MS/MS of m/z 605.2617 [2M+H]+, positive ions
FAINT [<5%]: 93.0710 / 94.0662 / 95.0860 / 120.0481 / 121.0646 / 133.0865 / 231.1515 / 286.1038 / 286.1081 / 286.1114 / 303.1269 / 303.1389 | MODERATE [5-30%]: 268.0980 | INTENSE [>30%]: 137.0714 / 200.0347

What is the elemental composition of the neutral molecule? C16H18N2O4. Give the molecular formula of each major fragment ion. 268.0980 C16H14NO3+; 200.0347 C11H6NO3+; 137.0714 C7H9N2O+; 121.0646 C8H9O+. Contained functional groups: carboxylic acid; amide; benzene ring. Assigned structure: NC(=O)c1cccc(NC(=O)C2(C(=O)O)CC3(CCC3)C2)c1. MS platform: Bruker timsTOF Pro 2. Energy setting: 40 eV. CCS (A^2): 245.3.
